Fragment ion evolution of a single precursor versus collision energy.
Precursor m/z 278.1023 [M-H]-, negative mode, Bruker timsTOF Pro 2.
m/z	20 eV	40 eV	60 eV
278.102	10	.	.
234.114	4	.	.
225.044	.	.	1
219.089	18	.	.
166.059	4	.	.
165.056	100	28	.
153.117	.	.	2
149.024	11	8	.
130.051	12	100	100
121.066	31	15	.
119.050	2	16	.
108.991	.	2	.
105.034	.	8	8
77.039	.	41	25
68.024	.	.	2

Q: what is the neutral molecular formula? C14H17NO5. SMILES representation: COC(C(=O)N1CCOCC1C(=O)O)c1ccccc1.
